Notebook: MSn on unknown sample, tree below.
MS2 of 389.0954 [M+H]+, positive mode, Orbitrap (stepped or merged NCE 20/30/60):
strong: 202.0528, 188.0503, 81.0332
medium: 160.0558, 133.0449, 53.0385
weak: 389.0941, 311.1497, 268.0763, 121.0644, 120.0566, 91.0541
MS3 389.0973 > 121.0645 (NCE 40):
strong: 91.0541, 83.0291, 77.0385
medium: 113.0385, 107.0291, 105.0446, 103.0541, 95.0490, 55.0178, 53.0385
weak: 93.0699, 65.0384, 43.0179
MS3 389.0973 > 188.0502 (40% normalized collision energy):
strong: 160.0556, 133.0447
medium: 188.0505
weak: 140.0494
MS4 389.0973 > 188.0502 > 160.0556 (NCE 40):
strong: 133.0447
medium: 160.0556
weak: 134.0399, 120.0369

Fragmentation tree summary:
C19H18FN2O4S+ -(C8H11NO3S)-> C11H7FNO+ -(CO)-> C10H7FN+
formula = C19H17FN2O4S
smiles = O=C(c1cc(-c2ccc(F)cc2)c[nH]1)N1CC(S(=O)(=O)Cc2ccco2)C1
